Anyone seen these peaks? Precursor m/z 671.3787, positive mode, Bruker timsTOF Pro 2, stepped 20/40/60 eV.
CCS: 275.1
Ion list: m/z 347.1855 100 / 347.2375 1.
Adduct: [2M+Na]+
Neutral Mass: 324.1950
Formula: C19H24N4O
